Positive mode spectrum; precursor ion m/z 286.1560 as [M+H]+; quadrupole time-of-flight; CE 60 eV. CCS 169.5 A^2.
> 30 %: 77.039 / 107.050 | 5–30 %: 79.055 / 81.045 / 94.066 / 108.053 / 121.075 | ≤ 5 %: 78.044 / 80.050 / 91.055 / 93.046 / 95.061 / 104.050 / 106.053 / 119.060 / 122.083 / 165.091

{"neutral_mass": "285.1477", "precursor_ion": "C16H20N3O2+", "formula": "C16H19N3O2", "rdbe": "9", "smiles": "CN(Cc1cccc(O)c1)C(=O)C1CCc2cncn2C1"}
